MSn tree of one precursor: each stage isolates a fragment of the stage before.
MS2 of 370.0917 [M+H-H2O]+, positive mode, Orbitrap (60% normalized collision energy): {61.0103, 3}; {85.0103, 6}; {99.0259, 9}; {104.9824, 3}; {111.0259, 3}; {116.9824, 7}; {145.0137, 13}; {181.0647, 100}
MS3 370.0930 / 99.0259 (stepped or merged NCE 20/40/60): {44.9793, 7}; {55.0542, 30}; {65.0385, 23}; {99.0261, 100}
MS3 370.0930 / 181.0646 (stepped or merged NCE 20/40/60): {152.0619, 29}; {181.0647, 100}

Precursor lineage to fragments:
C20H20NO2S2+, minus C15H13NO2S gives C5H7S+
C20H20NO2S2+, minus C7H11NOS2 gives C13H9O+
1. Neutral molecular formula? C20H21NO3S2
2. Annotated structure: S1CCSCC(O)(CNC(=O)C2c3ccccc3Oc3ccccc32)C1
3. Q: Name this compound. N-[(6-hydroxy-1,4-dithiepan-6-yl)methyl]-9H-xanthene-9-carboxamide
